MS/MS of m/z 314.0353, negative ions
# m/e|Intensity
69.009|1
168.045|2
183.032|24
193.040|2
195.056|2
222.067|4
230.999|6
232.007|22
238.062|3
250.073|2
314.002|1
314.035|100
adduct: [M-H]-
formula: C13H9N5O3S
fragments: 232.007 C11H6NO3S-
smiles: O=C1Nc2ccc(S(=O)(=O)Nc3ncn[nH]3)c3cccc1c23
instrument: Orbitrap ID-X
collision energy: NCE 20
